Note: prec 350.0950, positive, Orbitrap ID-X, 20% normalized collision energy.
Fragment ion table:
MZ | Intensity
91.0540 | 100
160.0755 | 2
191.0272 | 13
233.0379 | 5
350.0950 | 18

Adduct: [M+H]+. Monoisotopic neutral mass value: 349.0885. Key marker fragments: 91.0540 = benzyl/tropylium. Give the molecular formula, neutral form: C19H15N3O2S. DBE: 14. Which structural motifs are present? amide, benzene ring, thiazole. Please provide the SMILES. Cc1cccc2sc(N(Cc3ccccc3)C(=O)c3ccno3)nc12.
